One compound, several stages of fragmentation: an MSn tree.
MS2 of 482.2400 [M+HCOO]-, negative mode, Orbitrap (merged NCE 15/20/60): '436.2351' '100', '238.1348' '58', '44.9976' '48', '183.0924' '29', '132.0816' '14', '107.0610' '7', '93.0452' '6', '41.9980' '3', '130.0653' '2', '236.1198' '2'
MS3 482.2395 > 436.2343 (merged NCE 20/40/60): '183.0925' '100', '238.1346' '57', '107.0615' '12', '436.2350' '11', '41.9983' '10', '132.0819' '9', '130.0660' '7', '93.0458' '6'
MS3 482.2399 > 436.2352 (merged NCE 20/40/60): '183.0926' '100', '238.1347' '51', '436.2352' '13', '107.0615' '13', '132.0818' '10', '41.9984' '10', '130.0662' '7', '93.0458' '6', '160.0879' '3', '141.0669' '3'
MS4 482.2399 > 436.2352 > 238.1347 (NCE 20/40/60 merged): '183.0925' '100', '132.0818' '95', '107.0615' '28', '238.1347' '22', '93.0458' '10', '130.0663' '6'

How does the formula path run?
C25H32N5O5- -(CH2O2)-> C24H30N5O3- -(C9H14N2O3)-> C15H16N3-
{"formula": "C24H31N5O3", "name": "ETHYL 4-[2-(3-PHENYLPIPERAZIN-1-YL)PYRIDINE-4-AMIDO]PIPERIDINE-1-CARBOXYLATE", "smiles": "CCOC(=O)N1CCC(NC(=O)c2ccnc(N3CCNC(c4ccccc4)C3)c2)CC1"}
